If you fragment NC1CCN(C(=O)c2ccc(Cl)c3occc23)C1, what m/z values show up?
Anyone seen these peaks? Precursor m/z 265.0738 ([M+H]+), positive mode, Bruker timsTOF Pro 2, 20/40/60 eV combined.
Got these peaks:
Peak m/z	Int. %	assignment
72.984	4
96.984	2
123.000	47	C7H4Cl+
150.995	39	C8H4ClO+
178.990	100	C9H4ClO2+
265.075	14	C13H14ClN2O2+
CCS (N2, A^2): 156.4
